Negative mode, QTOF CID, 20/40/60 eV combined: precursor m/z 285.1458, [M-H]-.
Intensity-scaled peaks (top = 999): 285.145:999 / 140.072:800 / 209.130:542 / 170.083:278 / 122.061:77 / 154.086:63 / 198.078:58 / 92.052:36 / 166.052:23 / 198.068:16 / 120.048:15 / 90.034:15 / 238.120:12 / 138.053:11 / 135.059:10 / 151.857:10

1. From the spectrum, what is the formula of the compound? C13H22N2O5
2. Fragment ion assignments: 209.130 C11H17N2O2-; 170.083 C8H12NO3-; 154.086 C8H12NO2-; 140.072 C7H10NO2-; 122.061 C7H8NO-
3. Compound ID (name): 2-(methoxymethyl)-1-[2-(morpholin-4-yl)-2-oxoethyl]pyrrolidine-2-carboxylic acid
4. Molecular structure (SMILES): C(=O)(CN1CCCC1(COC)C(=O)O)N1CCOCC1
